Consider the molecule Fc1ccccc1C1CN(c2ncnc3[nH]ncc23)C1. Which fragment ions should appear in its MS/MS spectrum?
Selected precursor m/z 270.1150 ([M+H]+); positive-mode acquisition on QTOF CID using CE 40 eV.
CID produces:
(160.062 5) = C7H6N5+
(148.062 100) = C6H6N5+
(135.061 6) = C9H8F+
(121.052 6) = C5H5N4+
(119.036 10) = C5H3N4+
(115.055 6) = C9H7+
(109.045 30) = C7H6F+
(93.045 5)
